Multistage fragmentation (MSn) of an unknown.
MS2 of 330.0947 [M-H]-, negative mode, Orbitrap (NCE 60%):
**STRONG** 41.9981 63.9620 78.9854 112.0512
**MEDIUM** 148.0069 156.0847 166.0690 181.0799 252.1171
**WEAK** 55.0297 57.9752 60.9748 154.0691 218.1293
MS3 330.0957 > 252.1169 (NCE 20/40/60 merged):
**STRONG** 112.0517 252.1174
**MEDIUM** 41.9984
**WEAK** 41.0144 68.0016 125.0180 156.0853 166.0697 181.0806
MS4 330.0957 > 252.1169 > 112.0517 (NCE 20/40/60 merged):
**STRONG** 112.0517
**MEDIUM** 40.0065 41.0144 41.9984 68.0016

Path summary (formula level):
C13H20N3O3S2- -(CH2O2S)-> C12H18N3OS-
Q: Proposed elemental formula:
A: C13H21N3O3S2
Q: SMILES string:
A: N(C)(CC(=O)Nc1nc2c(s1)CC(CC)CC2)S(C)(=O)=O
